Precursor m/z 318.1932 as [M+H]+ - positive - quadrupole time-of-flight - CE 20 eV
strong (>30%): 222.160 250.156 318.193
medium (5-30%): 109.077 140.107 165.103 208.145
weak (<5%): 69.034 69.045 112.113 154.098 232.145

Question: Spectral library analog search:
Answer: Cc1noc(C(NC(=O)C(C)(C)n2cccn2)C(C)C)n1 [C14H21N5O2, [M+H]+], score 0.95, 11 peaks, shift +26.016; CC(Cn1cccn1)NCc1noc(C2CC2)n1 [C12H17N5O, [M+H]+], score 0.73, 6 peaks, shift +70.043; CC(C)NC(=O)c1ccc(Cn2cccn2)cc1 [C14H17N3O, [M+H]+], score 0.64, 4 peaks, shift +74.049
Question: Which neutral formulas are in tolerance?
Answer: C11H26F3N5S (-0.6 ppm), C8H25ClFN9O (+1.5 ppm), C16H23N5O2 (+2.4 ppm), C13H24F5N3 (-9.8 ppm); 15 CHNOPSFCl formulas within 10 ppm
Question: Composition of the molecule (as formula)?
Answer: C16H23N5O2
Question: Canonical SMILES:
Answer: CC(C)C(NC(=O)C(C)(C)n1cccn1)c1nc(C2CC2)no1
Question: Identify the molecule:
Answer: N-[1-(3-cyclopropyl-1,2,4-oxadiazol-5-yl)-2-methylpropyl]-2-methyl-2-(1H-pyrazol-1-yl)propanamide
